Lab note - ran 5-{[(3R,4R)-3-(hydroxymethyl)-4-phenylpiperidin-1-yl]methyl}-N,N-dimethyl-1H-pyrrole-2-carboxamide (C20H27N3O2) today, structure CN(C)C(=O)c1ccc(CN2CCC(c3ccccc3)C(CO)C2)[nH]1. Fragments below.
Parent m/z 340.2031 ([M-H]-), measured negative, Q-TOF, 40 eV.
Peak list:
| m/z | rel. int. |
|---|---|
| 103.0555 | 7 |
| 110.0614 | 8 |
| 115.0557 | 5 |
| 131.0492 | 8 |
| 131.0873 | 20 |
| 133.0655 | 69 |
| 145.0656 | 8 |
| 149.0696 | 11 |
| 150.0792 | 31 |
| 151.0878 | 52 |
| 158.0980 | 30 |
| 160.1130 | 11 |
| 166.0981 | 6 |
| 172.1138 | 11 |
| 178.0982 | 7 |
| 186.0925 | 11 |
| 188.1084 | 100 |
| 190.1234 | 20 |
| 310.1915 | 7 |
| 340.2030 | 91 |
Collision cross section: 191.0
